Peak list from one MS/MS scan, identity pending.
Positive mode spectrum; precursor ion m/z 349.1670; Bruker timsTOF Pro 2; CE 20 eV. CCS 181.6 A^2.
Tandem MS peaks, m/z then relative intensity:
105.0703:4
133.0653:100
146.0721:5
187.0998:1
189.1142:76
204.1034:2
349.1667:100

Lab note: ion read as [M+H]+, so M = 349.1670 - 1.0073 = 348.1597 Da.
Of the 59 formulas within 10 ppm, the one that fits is C20H20N4O2 (+3.2 ppm, RDBE 13).
Breaking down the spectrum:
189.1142 C10H13N4+, loss of C10H8O2
146.0721 C8H8N3+, loss of C12H13NO2
133.0653 C9H9O+, loss of C11H12N4O
105.0703 C8H9+, loss of C12H12N4O2
Structural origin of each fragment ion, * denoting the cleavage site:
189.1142 *N1CCN(c2cc(C#N)ccn2)CC1
133.0653 *C1CCOc2ccccc21
The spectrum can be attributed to 2-[4-(3,4-dihydro-2H-1-benzopyran-4-carbonyl)piperazin-1-yl]pyridine-4-carbonitrile, C20H20N4O2, N#Cc1ccnc(N2CCN(C(=O)C3CCOc4ccccc43)CC2)c1.
